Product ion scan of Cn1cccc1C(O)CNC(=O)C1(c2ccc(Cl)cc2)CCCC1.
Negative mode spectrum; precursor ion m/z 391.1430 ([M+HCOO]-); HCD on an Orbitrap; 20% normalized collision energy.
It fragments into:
strong (>30%): 44.998 345.137
medium (5-30%): 165.066
